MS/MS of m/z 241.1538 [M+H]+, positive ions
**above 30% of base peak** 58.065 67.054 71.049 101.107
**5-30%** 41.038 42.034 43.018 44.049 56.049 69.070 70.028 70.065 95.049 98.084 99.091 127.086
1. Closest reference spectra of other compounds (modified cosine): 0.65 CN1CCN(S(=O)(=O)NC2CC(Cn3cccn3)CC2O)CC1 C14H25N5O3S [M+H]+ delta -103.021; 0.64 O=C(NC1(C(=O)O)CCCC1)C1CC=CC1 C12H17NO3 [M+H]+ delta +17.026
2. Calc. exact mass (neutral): 240.1474
3. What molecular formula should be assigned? C12H20N2O3
4. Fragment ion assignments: 101.107 C5H13N2+, 99.091 C5H11N2+, 98.084 C5H10N2+, 95.049 C6H7O+, 71.049 C4H7O+, 67.054 C5H7+, 58.065 C3H8N+, 43.018 C2H3O+
5. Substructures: carboxylic acid, amide, tertiary amine, piperazine
6. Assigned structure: CN1CCN(C(=O)C2C(C(=O)O)C2(C)C)CC1
7. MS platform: Orbitrap ID-X
8. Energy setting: 60% (normalized)
